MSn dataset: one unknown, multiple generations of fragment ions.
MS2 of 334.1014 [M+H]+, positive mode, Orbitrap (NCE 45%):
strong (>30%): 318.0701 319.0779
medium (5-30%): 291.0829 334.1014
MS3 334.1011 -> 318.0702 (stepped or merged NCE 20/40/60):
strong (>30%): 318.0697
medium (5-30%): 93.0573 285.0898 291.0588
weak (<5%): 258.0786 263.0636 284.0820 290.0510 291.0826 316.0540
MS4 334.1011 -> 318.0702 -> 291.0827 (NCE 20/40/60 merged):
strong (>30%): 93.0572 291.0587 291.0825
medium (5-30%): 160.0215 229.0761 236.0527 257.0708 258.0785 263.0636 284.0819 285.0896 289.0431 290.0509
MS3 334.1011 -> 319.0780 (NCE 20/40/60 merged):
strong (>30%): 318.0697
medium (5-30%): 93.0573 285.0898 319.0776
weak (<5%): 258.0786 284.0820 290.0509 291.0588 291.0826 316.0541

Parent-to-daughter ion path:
C19H16N3OS+ -(CH4)-> C18H12N3OS+
C19H16N3OS+ -(CH3)-> C18H13N3OS+
1. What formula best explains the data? C19H15N3OS
2. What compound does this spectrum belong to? 6-(2-methoxyphenyl)-2-[(4-pyridinylmethyl)sulfanyl]nicotinonitrile
3. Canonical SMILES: COc1ccccc1-c1ccc(C#N)c(SCc2ccncc2)n1
